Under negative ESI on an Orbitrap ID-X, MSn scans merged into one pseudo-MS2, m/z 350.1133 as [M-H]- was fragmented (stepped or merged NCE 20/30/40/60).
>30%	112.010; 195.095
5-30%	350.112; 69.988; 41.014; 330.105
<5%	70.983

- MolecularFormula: C17H19F2N3OS
- Substructure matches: amide; benzene ring; thiazole; aryl fluoride
- Structure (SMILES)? Cc1nc(NC2CCCCC2)sc1C(=O)Nc1ccc(F)cc1F
